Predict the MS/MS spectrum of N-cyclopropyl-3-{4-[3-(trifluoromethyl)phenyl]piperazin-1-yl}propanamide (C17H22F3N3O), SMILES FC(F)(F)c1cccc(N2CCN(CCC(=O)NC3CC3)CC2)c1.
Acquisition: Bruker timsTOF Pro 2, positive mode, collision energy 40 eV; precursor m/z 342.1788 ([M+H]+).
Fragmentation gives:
```
70.065 / 256 (C4H8N+)
172.037 / 157 (C8H5F3N+)
200.068 / 866 (C10H9F3N+)
215.079 / 21 (C10H10F3N2+)
228.087 / 244 (C11H11F3N2+)
243.111 / 1000 (C12H14F3N2+)
```
CCS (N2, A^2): 186.2
